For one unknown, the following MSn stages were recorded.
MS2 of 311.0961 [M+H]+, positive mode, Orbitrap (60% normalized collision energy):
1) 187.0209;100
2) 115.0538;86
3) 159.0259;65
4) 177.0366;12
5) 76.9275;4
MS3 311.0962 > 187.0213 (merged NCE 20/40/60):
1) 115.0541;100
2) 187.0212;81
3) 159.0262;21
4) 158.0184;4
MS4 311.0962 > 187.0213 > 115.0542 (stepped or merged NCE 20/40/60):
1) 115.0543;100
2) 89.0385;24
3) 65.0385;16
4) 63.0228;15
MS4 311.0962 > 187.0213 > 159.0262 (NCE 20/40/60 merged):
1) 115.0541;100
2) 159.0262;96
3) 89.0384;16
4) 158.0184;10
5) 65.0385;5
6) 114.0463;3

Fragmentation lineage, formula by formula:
C16H15N4OS+ -(C5H8N4)-> C11H7OS+ -(CO)-> C10H7S+
Q: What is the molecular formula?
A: C16H14N4OS
Q: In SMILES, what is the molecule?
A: O=C(c1ccc(-c2cccs2)cc1)N1CC(n2ccnn2)C1
